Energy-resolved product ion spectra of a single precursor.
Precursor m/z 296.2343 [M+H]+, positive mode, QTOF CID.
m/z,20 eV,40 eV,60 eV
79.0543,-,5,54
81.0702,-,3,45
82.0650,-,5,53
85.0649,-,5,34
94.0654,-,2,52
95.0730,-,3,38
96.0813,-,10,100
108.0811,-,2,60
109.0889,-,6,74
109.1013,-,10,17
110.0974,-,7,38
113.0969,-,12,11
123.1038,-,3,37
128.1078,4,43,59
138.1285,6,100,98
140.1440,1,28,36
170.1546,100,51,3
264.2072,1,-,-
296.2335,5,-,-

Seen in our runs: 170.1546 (C10H20NO+) tops the low-energy scan, 96.0813 (C6H10N+) tops the high-energy scan.
- What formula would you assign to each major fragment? 170.1546 C10H20NO+, 140.1440 C9H18N+, 138.1285 C9H16N+, 128.1078 C7H14NO+, 123.1038 C8H13N+, 113.0969 C7H13O+, 110.0974 C7H12N+, 109.1013 C8H13+
- Top-ranked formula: C16H29N3O2
- Candidate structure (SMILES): CCCC1(COC)CCCN1Cc1nc(CC(C)C)no1
- So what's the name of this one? 5-{[2-(methoxymethyl)-2-propylpyrrolidin-1-yl]methyl}-3-(2-methylpropyl)-1,2,4-oxadiazole
